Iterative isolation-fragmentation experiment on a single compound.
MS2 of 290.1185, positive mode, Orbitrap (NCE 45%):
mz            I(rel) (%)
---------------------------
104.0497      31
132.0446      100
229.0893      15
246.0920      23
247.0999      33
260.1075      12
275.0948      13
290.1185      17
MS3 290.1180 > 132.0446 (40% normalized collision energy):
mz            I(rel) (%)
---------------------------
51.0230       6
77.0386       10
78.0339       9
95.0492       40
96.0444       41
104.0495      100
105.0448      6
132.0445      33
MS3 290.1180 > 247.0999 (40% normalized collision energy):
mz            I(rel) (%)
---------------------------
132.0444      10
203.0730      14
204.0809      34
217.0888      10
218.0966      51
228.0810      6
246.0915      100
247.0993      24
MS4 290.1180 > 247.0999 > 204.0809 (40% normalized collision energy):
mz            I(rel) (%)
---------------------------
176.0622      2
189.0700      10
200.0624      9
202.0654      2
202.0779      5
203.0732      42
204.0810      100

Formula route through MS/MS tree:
C19H16NO2+ -(C11H10O)-> C8H6NO+
C19H16NO2+ -(C2H3O)-> C17H13NO+ -(C2H3O)-> C15H10N+
1. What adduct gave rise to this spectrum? [M+H]+
2. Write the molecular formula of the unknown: C19H15NO2
3. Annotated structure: COc1ccc2cc(C(=O)C=Cc3cccnc3)ccc2c1
